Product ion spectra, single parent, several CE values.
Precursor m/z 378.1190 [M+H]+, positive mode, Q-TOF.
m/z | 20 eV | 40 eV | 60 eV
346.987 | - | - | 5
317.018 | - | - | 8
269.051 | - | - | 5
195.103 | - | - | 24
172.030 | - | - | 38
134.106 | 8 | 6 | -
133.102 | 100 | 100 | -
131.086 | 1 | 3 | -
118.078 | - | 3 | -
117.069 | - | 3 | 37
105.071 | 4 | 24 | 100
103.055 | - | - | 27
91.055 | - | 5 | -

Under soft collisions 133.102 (C10H13+) leads; under hard collisions 105.071 (C8H9+) leads.
Q: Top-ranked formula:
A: C19H23NO3S2
Q: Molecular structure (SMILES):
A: CC(C)c1ccc(CN(C(=O)c2cccs2)C2CCS(=O)(=O)C2)cc1
